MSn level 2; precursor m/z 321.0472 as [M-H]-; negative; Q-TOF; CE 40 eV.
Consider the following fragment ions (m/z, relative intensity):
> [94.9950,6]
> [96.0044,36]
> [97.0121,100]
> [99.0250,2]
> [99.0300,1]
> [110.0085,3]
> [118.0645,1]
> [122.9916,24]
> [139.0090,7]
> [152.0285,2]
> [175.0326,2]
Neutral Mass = 322.0543
Precursor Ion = C15H14ClN2O2S-
Fragments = 122.9916 C6H3OS-, 97.0121 C5H5S-, 96.0044 C5H4S-
Formula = C15H15ClN2O2S
Rdbe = 9
Smiles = CC(NC(=O)Cc1cccs1)(C(N)=O)c1cccc(Cl)c1
Name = 2-(3-chlorophenyl)-2-[2-(thiophen-2-yl)acetamido]propanamide
